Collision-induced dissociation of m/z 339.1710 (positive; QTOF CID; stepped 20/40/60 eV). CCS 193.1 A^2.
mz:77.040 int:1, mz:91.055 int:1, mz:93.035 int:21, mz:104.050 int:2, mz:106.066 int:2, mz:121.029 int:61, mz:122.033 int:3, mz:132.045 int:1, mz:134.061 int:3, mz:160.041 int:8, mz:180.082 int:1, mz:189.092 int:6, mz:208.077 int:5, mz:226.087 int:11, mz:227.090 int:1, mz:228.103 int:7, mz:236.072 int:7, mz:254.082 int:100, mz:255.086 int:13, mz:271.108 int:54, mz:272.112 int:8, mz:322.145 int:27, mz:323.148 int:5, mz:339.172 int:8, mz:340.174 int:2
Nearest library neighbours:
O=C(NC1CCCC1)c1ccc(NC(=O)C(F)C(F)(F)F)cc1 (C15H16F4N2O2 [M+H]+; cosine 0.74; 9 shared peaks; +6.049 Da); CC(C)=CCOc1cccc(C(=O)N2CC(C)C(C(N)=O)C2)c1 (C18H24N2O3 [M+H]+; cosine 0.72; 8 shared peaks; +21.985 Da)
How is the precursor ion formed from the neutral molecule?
[M+H]+
Monoisotopic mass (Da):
338.1630
Give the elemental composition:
C20H22N2O3
Annotate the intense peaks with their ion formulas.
271.108 C15H15N2O3+, 254.082 C15H12NO3+, 121.029 C7H5O2+
Please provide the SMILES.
c1cc(OC2CCCC2)cc(C(=O)Nc2cccc(C(N)=O)c2C)c1
